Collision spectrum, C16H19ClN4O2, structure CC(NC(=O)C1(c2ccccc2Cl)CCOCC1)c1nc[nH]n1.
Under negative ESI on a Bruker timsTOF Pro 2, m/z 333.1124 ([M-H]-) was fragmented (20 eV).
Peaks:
ProductMz	Abund	assignment
94.041	18	C4H4N3-
202.088	83	C12H12NO2-
297.138	10	C16H17N4O2-
318.104	2	C16H17ClN3O2-
333.112	100
Collision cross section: 180.8
